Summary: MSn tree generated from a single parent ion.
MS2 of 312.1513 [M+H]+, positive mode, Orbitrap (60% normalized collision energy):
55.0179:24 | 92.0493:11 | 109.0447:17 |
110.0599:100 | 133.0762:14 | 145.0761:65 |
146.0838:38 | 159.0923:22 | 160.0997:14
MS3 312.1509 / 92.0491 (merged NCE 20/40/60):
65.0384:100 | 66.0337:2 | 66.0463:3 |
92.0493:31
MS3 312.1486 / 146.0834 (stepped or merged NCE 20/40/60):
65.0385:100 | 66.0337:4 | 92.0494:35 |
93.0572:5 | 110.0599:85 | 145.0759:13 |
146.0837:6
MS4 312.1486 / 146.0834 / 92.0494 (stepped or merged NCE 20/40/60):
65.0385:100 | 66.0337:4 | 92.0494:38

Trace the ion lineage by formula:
C18H19FN3O+, minus C9H9FNO gives C9H10N2+
Which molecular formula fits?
C18H18FN3O
Canonical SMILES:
Cc1ccc2nc(C)c(C(=O)N(C)Cc3ccc(F)cc3)n2c1
